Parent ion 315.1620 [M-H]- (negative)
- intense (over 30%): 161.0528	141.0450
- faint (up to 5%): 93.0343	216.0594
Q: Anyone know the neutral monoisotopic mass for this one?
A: 316.1699
Q: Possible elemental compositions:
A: C13H26F2O6 (-1.5 ppm), C17H21FN4O (-2.1 ppm), C16H25FO5 (+2.1 ppm), C14H22F2N4O2 (-5.7 ppm); 26 CHNOPSFCl formulas within 10 ppm
Q: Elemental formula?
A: C17H21FN4O
Q: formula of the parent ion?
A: C17H20FN4O-
Q: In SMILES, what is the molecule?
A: CC1(C)CCCN1C(=O)NCc1ccc(-n2ccnc2)c(F)c1
Q: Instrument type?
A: Bruker timsTOF Pro 2
Q: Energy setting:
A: 40 eV
Q: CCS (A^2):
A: 182.4
